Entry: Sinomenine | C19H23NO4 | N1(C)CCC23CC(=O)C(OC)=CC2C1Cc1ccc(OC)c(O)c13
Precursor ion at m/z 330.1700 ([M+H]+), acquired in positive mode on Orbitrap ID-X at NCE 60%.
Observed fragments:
44.0494 (999, C2H6N+), 58.0650 (662, C3H8N+), 153.0699 (475, C12H9+), 168.0572 (176, C12H8O+), 181.0650 (799, C13H9O+), 195.0807 (240, C14H11O+), 207.0444 (590, C14H7O2+), 211.0758 (181, C14H11O2+)
